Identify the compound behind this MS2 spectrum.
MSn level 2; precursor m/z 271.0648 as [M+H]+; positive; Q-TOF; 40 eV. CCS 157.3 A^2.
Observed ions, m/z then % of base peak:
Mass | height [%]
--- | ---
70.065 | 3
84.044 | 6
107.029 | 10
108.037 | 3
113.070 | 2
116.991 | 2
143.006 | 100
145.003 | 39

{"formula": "C12H12ClFN2O2", "name": "3-[(4-chloro-3-fluorophenyl)methyl]-5,5-dimethylimidazolidine-2,4-dione", "smiles": "Clc1ccc(CN2C(=O)NC(C)(C)C2=O)cc1F"}
